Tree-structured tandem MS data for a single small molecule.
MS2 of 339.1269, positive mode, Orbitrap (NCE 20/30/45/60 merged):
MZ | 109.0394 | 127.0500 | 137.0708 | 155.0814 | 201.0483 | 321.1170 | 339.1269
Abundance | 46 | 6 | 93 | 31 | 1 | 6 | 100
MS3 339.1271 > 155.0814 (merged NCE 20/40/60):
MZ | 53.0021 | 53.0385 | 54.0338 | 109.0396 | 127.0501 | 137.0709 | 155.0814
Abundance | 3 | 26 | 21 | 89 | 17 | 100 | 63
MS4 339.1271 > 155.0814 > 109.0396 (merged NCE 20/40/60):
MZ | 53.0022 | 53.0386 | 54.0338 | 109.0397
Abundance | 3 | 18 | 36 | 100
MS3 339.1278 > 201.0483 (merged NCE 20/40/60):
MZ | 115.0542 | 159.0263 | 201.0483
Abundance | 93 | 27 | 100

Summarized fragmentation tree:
C18H19N4OS+ -(C7H10N2O)-> C11H9N2S+
What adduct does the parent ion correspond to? [M+H]+
Molecular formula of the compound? C18H18N4OS
Candidate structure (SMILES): CCn1nc(C(=O)Nc2nc3c(s2)CCc2ccccc2-3)cc1C
